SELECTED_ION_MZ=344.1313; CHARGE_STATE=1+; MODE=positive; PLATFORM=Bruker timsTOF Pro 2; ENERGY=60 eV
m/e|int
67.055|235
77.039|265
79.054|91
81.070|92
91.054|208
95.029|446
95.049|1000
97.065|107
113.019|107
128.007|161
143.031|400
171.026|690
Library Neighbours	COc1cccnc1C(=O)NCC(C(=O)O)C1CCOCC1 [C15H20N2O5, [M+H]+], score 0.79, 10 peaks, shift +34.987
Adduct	[M+H]+
Neutral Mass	343.1231
Formula	C16H19F2NO5
Fragments	171.026 C8H5F2O2+; 143.031 C7H5F2O+; 95.049 C6H7O+; 95.029 C6H4F+; 77.039 C6H5+
Rdbe	7
Smiles	COc1ccc(F)c(C(=O)NCC(C(=O)O)C2CCOCC2)c1F
